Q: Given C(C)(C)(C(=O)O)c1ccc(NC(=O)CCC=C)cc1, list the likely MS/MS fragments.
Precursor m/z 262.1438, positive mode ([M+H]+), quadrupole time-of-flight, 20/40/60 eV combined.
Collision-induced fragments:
strong (>30%): 262.144 206.082 134.097 216.139
medium (5-30%): 108.045 91.055 106.066 94.066
CCS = 167.4
